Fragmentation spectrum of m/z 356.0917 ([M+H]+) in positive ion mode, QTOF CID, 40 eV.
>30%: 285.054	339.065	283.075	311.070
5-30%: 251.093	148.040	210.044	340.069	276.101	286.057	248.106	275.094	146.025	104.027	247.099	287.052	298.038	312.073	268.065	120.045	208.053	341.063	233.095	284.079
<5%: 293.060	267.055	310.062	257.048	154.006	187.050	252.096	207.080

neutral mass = 355.0836
neutral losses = H3N (ammonia) to 339.065; CH3NO (formamide (or NH3 + CO)) to 311.070
formula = C17H14ClN5O2
groups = amide, benzene ring, aryl chloride
smiles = c1ccc(C(=O)Nc2ccc(-c3n[nH]c(C)n3)c(Cl)c2)cc1C(N)=O
name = N1-[3-chloro-4-(5-methyl-1H-1,2,4-triazol-3-yl)phenyl]benzene-1,3-dicarboxamide
